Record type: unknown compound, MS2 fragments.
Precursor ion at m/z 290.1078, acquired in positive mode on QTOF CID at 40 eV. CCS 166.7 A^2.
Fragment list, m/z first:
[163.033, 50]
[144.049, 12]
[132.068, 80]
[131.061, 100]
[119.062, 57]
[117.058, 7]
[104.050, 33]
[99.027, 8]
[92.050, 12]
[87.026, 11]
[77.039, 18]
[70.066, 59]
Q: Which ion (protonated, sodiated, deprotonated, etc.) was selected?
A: [M+H]+
Q: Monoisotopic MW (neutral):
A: 289.0997
Q: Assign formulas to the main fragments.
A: 144.049 C6H10NOS+; 77.039 C6H5+; 70.066 C4H8N+
Q: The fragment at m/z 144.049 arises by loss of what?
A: C7H6N4
Q: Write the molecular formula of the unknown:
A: C13H15N5OS
Q: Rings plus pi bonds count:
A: 9
Q: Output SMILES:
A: C=CCNC(=O)CSCc1nnnn1-c1ccccc1
